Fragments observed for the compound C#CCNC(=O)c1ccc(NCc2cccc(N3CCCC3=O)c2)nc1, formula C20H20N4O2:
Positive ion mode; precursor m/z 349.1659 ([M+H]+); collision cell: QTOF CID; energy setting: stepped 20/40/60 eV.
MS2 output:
Low, <5%: 349.1664 [C20H21N4O2+], 312.1358 [C20H16N4+], 132.0811 [C9H10N+], 131.0735 [C9H9N+], 130.0666 [C9H8N+], 129.0705 [C10H9+], 119.0733 [C8H9N+] | Mid, 5-30%: 146.0971 [C10H12N+], 118.0659 [C8H8N+], 91.0553 [C7H7+] | High, >30%: 294.1251 [C17H16N3O2+], 174.0923 [C11H12NO+]
Ion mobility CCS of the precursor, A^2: 187.1
